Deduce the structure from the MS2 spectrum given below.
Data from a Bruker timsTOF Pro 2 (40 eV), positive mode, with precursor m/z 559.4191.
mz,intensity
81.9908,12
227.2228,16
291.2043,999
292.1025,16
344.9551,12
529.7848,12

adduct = [2M+Na]+
neutral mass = 268.2151
fragments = 291.2043 C15H28N2NaO2+
formula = C15H28N2O2
smiles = CC(C)(C)NC(=O)N1CCC2(CCC(O)CC2)CC1
